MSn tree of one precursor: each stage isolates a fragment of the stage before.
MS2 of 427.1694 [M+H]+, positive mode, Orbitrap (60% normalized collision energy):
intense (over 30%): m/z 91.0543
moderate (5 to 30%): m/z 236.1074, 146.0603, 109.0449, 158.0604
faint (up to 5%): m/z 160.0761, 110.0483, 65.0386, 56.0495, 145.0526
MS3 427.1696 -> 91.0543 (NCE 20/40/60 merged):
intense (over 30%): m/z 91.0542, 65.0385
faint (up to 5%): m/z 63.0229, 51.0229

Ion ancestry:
C23H27N2O4S+ -(C16H20N2O4S)-> C7H7+
Q: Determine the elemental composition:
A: C23H26N2O4S
Q: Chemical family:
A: Carboxylic acids and derivatives / Amino acids, peptides, and analogues
Q: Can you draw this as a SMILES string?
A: c1ccccc1COc1ccc2ccn(CCC(=O)NC(CCSC)C(=O)O)c2c1
